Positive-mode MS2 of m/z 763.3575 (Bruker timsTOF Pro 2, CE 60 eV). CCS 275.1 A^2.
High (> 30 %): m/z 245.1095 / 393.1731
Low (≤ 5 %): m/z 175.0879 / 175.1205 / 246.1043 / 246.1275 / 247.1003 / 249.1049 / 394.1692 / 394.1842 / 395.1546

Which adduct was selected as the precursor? [2M+Na]+. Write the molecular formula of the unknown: C20H26N4OS. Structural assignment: C1CC(c2nc3c(s2)CCCC3)CN(C(=O)Nc2ccc(NC)cc2)C1.
